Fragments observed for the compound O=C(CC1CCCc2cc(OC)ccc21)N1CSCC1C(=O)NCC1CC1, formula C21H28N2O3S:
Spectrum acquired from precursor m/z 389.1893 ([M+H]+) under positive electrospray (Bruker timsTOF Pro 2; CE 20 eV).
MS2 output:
{"ms2": [[161.0970,100,"C11H13O+"],[187.0908,37,"C8H15N2OS+"],[318.1174,5,"C17H20NO3S+"],[389.1900,4,"C21H29N2O3S+"]]}
